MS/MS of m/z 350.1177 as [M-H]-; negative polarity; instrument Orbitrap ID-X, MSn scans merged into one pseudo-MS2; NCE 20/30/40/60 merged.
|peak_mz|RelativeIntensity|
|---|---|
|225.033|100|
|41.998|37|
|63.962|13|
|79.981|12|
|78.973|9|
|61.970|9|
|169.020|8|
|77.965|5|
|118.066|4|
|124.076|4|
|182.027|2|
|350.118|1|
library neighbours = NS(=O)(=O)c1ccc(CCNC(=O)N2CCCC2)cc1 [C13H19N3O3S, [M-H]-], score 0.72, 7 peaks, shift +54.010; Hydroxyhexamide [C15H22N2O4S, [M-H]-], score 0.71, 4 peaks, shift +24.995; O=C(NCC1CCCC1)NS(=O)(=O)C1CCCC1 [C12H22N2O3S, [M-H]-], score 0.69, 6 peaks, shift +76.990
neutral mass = 351.1253
formula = C16H21N3O4S
fragments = 225.033 C9H9N2O3S-, 169.020 C7H7NO2S-, 79.981 H2NO2S-, 78.973 HNO2S-, 77.965 NO2S-, 63.962 O2S-, 61.970 NOS-, 41.998 CNO-
diagnostic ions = 41.998 = cyanate
smiles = CCC1=C(C)CN(C(=O)NCCc2ccc(S(N)(=O)=O)cc2)C1=O
